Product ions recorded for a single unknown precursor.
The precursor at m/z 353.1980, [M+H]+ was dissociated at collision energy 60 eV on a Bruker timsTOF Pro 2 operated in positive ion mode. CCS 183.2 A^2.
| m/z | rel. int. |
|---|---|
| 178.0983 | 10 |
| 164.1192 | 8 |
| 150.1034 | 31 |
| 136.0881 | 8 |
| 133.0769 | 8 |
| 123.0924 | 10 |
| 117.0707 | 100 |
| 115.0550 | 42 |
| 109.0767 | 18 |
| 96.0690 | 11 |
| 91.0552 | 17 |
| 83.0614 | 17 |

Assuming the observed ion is [M+H]+, M is 353.1980 - 1.0073 = 352.1907 Da.
Within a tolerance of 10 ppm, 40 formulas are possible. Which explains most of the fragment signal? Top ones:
C17H25FN4O3 -1.0 ppm, 88%
C20H24N4O2 +2.3 ppm, 88%
C13H21FN10O +6.6 ppm, 88%
C17H28N4O2S -7.3 ppm, 88%
Tie-break: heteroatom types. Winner C20H24N4O2 (+2.3 ppm, RDBE 11); runner-up C17H25FN4O3 needs more element kinds.
MS2 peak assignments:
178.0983 C9H12N3O+, loss of C11H13NO
150.1034 C8H12N3+, loss of C12H13NO2
123.0924 C7H11N2+, loss of C13H14N2O2
117.0707 C9H9+, loss of C11H16N4O2
115.0550 C9H7+, loss of C11H18N4O2
109.0767 C6H9N2+, loss of C14H16N2O2
96.0690 C5H8N2+, loss of C15H17N2O2
91.0552 C7H7+, loss of C13H18N4O2; benzyl/tropylium
83.0614 C4H7N2+, loss of C16H18N2O2
Annotation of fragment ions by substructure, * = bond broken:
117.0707 *C1Cc2ccccc2C1
115.0550 *C1Cc2ccccc2C1
96.0690 *C(*)c1nccn1C
83.0614 *c1nccn1C
Correct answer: CN1C(=O)CCC(NC(=O)C2Cc3ccccc3C2)C1c1nccn1C with formula C20H24N4O2
